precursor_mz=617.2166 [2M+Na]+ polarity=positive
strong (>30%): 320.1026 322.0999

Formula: C15H20ClNO3
Precursor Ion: C30H40Cl2N2NaO6+
Instrument: Bruker timsTOF Pro 2
Collision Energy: 20/40/60 eV combined
Ccs: 238.2
